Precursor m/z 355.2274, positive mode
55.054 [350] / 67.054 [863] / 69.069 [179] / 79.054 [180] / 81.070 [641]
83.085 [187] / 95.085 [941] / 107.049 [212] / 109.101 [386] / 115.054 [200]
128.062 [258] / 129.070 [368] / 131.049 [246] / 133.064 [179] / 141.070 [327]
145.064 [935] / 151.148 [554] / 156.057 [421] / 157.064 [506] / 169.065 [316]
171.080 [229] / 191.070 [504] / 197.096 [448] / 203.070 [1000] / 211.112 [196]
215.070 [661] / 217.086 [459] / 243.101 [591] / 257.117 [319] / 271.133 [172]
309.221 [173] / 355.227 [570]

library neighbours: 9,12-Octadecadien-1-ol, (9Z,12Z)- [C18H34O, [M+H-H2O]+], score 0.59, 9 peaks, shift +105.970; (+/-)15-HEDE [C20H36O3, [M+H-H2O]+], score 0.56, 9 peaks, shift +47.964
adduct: [M+H-2H2O]+
candidate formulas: C23H34O5 (+1.6 ppm), C16H32ClFN8 (-2.6 ppm), C11H29F3N10O2 (-3.7 ppm); 19 CHNOPSFCl formulas within 5 ppm
formula: C23H34O5
class: Phenoxyacetic acid derivatives
name: Treprostinil
smiles: CCCCCC(O)CCC1C(O)CC2Cc3c(cccc3OCC(=O)O)CC21
instrument: Orbitrap ID-X
collision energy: merged NCE 20/30/60
